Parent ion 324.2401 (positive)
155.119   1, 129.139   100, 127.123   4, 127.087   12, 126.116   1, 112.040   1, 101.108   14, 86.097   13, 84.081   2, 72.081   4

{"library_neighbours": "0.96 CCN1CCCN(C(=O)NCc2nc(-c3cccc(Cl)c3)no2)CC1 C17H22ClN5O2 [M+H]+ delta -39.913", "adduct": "[M+H]+", "candidate_formulas": "C16H29N5O2 (+2.2 ppm), C15H34ClN3O2 (-3.5 ppm), C11H30ClN9 (+4.8 ppm), C15H33NO6 (+6.3 ppm), C13H33N5O2S (-8.3 ppm); 9 CHNOPSFCl formulas within 10 ppm", "formula": "C16H29N5O2", "fragments": "129.139 C7H17N2+; 127.123 C7H15N2+; 127.087 C6H11N2O+; 101.108 C5H13N2+; 86.097 C5H12N+", "smiles": "CCN1CCCN(C(=O)NCCCc2nc(C(C)C)no2)CC1", "instrument": "Bruker timsTOF Pro 2", "collision_energy": "40 eV", "ccs": "172.9"}
